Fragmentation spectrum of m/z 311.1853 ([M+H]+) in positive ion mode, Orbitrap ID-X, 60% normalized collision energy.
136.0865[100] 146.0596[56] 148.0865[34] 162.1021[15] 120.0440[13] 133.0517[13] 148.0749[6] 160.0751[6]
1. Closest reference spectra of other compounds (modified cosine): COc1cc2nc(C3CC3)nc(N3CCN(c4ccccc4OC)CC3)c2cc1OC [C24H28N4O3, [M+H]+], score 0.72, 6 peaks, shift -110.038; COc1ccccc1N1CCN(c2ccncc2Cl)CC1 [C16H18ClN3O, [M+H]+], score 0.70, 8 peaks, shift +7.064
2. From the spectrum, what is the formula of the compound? C18H22N4O
3. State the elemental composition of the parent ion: C18H23N4O+
4. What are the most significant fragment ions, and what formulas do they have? 162.1021 C9H12N3+, 160.0751 C10H10NO+, 148.0865 C8H10N3+, 148.0749 C9H10NO+, 146.0596 C9H8NO+, 136.0865 C7H10N3+, 120.0440 C7H6NO+
5. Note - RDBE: 10
6. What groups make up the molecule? methoxy, aniline nitrogen, benzene ring, piperazine, pyrimidine
7. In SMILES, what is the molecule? COc1ccccc1N1CCN(c2ccnc(C3CC3)n2)CC1
